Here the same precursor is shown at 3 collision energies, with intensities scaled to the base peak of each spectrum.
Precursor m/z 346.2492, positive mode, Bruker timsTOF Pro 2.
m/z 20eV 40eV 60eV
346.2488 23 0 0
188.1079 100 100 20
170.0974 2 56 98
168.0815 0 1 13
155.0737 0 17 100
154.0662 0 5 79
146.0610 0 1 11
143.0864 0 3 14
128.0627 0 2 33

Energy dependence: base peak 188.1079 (C12H14NO+) at low CE -> 155.0737 (C11H9N+) at high CE.
Question: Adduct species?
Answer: [M+H]+
Question: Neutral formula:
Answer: C20H31N3O2
Question: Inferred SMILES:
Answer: COCCN1CCN(C(=O)c2cc(C)ccc2N2CCCC2)CC1C
Question: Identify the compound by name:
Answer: 1-(2-methoxyethyl)-2-methyl-4-[5-methyl-2-(pyrrolidin-1-yl)benzoyl]piperazine
